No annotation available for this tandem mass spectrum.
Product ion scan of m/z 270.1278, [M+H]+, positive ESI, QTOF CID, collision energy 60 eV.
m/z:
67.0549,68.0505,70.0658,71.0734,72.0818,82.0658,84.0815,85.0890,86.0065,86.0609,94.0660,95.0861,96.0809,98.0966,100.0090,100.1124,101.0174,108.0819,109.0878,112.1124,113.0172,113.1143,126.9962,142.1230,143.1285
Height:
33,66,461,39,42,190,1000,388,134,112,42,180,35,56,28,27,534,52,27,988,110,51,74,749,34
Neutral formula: C12H19N3O2S
Anyone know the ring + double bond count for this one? 5
Can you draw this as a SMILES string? C(=O)(CN1CC(C)OC(C)(C)C1)Nc1nccs1
Chemical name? N-(1,3-thiazol-2-yl)-2-(2,2,6-trimethylmorpholin-4-yl)acetamide
